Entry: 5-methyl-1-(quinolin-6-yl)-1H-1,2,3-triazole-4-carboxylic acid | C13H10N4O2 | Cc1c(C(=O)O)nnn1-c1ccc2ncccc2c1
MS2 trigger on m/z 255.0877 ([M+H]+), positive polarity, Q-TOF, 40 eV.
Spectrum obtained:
127.055, 275; 128.050, 999 C9H6N+; 154.066, 676; 168.069, 147; 169.077, 899; 179.061, 322; 181.077, 709
